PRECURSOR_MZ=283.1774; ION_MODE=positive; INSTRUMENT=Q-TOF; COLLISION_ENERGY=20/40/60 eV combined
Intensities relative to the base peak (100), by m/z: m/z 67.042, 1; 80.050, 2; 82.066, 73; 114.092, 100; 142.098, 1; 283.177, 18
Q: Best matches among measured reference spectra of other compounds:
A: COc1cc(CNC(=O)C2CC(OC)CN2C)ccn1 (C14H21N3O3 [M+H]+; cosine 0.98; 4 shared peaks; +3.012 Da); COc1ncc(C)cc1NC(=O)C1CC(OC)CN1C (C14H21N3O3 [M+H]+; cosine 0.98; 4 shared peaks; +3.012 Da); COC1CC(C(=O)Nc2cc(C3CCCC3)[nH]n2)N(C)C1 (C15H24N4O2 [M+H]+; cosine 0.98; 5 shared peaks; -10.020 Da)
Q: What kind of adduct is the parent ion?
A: [M+H]+
Q: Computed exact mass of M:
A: 282.1692
Q: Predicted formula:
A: C13H22N4O3
Q: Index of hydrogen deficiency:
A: 5
Q: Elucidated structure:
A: COCCn1ccc(NC(=O)C2CC(OC)CN2C)n1
